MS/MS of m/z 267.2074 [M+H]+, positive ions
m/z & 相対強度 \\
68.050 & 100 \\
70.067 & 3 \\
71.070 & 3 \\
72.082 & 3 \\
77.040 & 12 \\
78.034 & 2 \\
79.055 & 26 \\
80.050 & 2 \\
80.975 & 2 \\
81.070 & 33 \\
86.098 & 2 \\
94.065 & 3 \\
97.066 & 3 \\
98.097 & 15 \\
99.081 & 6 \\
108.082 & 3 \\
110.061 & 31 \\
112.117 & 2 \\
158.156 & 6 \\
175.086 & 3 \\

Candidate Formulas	C12H27FN2O3 (-1.7 ppm), C15H26N2O2 (+2.6 ppm), C8H23FN8O (+8.4 ppm); 5 CHNOPSFCl formulas within 10 ppm
Formula	C15H26N2O2
Fragments	110.061 C6H8NO+, 98.097 C6H12N+, 81.070 C6H9+, 79.055 C6H7+, 68.050 C4H6N+
Rdbe	4
Smiles	CCCN(Cc1c(C)noc1C)CC1CCCCO1
Instrument	Bruker timsTOF Pro 2
Collision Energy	60 eV
Ccs	160.8
